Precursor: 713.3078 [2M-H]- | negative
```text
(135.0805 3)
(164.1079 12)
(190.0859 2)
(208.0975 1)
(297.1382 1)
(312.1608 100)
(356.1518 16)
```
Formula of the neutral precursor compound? C20H23NO5
What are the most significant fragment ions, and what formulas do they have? 356.1518 C20H22NO5-, 312.1608 C19H22NO3-, 164.1079 C10H14NO-
Proposed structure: COC(C(=O)N1CCC(Cc2occc2C(=O)O)CC1)c1ccccc1
Identified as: 2-{[1-(2-methoxy-2-phenylacetyl)piperidin-4-yl]methyl}furan-3-carboxylic acid
Instrument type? Bruker timsTOF Pro 2
Energy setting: 60 eV
Collision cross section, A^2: 262.2
